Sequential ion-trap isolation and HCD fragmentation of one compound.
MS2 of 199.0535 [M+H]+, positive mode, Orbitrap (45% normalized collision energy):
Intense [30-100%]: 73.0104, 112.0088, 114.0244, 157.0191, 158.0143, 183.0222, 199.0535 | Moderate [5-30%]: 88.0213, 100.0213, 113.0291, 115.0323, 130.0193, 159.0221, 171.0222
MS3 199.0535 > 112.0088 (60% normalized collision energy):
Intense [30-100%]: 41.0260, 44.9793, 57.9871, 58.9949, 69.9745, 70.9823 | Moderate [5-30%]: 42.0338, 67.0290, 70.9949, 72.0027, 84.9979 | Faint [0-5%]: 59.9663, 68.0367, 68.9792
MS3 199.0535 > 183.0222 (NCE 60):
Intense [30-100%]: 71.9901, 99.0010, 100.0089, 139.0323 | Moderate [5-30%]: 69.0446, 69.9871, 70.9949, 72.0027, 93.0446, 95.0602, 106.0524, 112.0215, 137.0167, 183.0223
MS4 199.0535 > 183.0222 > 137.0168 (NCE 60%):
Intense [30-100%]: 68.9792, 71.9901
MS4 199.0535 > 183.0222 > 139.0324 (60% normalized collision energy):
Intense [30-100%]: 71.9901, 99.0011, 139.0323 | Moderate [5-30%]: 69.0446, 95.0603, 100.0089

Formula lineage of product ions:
C8H11N2O2S+ -(C4H7O2)-> C4H4N2S+
C8H11N2O2S+ -(CH4)-> C7H7N2O2S+ -(CH2O2)-> C6H5N2S+
C8H11N2O2S+ -(CH4)-> C7H7N2O2S+ -(CO2)-> C6H7N2S+
1. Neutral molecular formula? C8H10N2O2S
2. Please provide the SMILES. N(c1nc(C)c(C(=O)O)s1)C1CC1
